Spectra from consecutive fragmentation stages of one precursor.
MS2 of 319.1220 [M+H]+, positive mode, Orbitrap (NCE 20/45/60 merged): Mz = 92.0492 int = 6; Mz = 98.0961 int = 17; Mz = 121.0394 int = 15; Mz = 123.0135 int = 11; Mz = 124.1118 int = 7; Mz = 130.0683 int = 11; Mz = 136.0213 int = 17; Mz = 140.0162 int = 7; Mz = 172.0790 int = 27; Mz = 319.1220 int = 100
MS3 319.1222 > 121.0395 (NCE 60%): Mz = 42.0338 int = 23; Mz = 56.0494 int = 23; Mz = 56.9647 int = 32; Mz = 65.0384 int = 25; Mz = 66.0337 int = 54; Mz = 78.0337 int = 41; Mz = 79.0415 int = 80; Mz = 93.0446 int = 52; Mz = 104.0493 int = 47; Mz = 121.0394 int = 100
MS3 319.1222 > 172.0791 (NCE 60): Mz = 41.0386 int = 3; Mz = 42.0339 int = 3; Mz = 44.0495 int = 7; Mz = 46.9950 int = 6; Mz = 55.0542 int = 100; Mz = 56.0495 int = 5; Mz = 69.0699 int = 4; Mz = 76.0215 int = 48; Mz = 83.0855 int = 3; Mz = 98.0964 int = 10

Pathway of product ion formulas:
C15H19N4O2S+ -(C7H5N3O)-> C8H14NOS+
Formula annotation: C15H18N4O2S. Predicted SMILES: O=C(CSc1nnc(-c2ccncc2)o1)N1CCCCCC1.
